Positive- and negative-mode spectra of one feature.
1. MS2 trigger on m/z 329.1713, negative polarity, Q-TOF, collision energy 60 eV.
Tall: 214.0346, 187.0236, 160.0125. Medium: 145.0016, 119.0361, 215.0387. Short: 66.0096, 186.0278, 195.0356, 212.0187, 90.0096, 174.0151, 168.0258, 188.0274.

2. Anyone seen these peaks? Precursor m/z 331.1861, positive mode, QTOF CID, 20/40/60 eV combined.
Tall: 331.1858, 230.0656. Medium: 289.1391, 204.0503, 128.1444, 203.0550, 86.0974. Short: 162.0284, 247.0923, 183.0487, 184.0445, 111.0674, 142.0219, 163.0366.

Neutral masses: 330.1786 from 329.1713 as [M-H]-; 330.1788 from 331.1861 as [M+H]+.
formula	C14H21F3N6
fragments	from the [M-H]- precursor, 214.0346 C7H3F3N5-, 187.0236 C6H2F3N4-, 119.0361 C5H3N4-
smiles	CC(C)N(CCNc1cc(C(F)(F)F)nc2ncnn12)C(C)C
name	N-{2-[bis(propan-2-yl)amino]ethyl}-5-(trifluoromethyl)-[1,2,4]triazolo[1,5-a]pyrimidin-7-amine
